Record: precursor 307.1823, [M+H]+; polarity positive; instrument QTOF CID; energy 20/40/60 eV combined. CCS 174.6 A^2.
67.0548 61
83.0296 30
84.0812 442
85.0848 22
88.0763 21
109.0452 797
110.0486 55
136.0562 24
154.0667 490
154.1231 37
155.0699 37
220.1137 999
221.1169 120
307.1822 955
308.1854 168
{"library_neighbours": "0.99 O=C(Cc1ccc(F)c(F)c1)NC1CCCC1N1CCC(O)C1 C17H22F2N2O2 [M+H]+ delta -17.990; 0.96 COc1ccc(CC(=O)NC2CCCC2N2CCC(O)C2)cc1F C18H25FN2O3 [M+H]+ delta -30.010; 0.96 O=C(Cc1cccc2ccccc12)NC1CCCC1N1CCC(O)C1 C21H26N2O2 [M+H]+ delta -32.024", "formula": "C17H23FN2O2", "precursor_ion": "C17H24FN2O2+", "fragments": "220.1137 C13H15FNO+; 154.1231 C9H16NO+; 154.0667 C8H9FNO+; 109.0452 C7H6F+; 84.0812 C5H10N+; 67.0548 C5H7+", "diagnostic_ions": "109.0452 = fluorobenzyl", "smiles": "O=C(Cc1ccc(F)cc1)NC1CCCC1N1CCC(O)C1"}
